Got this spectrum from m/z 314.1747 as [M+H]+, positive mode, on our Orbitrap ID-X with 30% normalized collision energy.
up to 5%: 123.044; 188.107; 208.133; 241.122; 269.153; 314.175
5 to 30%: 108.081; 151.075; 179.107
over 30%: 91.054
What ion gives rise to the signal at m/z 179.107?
C11H15O2+
Which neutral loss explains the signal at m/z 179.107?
C8H9NO
Molecular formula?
C19H23NO3
Unsaturation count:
9
Present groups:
amide, benzene ring
Proposed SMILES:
c1cc(OCC)c(OCC)cc1CC(=O)NCc1ccccc1
